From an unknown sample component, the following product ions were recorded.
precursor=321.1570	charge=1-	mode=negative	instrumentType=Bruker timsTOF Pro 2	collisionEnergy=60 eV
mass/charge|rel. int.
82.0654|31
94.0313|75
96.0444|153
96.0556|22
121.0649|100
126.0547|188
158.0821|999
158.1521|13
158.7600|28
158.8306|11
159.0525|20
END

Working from [M-H]-: M = 321.1570 + 1.0073 = 322.1643 Da.
27 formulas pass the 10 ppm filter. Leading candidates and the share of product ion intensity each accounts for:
C15H22N4O4 +0.5 ppm, 98%
C12H23FN4O5 -3.0 ppm, 98%
C10H23ClN8O2 +3.2 ppm, 98%
Although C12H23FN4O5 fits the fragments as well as C15H22N4O4 does, the formula is C15H22N4O4 (+0.5 ppm, RDBE 7).
How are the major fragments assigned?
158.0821 C7H12NO3-, loss of C8H9N3O
126.0547 C6H8NO2-, loss of C9H13N3O2
96.0444 C5H6NO-, loss of C10H15N3O3
94.0313 C5H4NO-, loss of C10H17N3O3
82.0654 C5H8N-, loss of C10H13N3O4
Candidate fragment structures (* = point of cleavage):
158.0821 *N1CCC(COC)(C(=O)O)C1
126.0547 *CC1(C(=O)O)CCN(*)C1
It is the C15H22N4O4 compound drawn as COCC1(C(=O)O)CCN(C(=O)Nc2cn(C)nc2C2CC2)C1.
